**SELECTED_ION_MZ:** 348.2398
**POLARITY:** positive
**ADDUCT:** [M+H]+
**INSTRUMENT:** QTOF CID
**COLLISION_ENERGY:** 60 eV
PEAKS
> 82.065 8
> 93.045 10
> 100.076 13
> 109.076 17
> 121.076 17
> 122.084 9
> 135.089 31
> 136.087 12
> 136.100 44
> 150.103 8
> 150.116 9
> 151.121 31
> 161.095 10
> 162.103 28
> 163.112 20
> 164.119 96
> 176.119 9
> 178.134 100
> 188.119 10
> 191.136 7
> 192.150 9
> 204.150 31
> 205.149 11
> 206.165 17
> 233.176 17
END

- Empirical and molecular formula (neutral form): C18H29N5O2
- Identify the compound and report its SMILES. Cc1cc(N2CCN(CC(=O)N3CCOCC3)CC2)nc(C(C)C)n1
